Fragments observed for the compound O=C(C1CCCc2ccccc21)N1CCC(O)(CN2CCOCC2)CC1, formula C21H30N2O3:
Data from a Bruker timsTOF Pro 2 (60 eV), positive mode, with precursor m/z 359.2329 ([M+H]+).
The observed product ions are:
> 30 % | 91.0544 [C7H7+] 131.0861 [C10H11+]
5–30 % | 96.0808 [C6H10N+] 98.0968 [C6H12N+] 114.0914 [C6H12NO+] 116.0622 [C9H8+] 129.0699 [C10H9+]
≤ 5 % | 115.0543 [C9H7+] 152.1079 [C9H14NO+] 154.1235 [C9H16NO+]
Collision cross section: 187.0
